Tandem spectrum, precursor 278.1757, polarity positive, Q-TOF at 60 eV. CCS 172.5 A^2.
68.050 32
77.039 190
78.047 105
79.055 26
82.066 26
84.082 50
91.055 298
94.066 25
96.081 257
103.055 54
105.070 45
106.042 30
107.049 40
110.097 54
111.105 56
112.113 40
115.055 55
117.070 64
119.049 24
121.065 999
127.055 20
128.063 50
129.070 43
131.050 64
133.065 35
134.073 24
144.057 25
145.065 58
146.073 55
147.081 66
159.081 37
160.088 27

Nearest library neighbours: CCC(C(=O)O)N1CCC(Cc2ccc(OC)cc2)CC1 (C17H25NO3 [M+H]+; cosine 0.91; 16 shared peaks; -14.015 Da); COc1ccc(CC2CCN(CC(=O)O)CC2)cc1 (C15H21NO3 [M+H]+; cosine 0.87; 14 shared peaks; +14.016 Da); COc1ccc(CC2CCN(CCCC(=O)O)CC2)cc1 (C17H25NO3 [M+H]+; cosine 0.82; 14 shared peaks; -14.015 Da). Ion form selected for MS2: [M+H]+. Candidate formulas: C16H23NO3 (+2.3 ppm), C11H24ClN5O (+5.4 ppm), C14H20FN5 (-6.7 ppm), C9H20FN7O2 (+7.8 ppm); 9 CHNOPSFCl formulas within 10 ppm. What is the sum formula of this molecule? C16H23NO3. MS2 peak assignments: 147.081 C10H11O+; 131.050 C9H7O+; 121.065 C8H9O+; 117.070 C9H9+; 96.081 C6H10N+; 91.055 C7H7+; 78.047 C6H6+; 77.039 C6H5+. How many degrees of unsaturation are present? 6. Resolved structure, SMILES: COc1ccc(CC2CCN(C(C)C(=O)O)CC2)cc1.
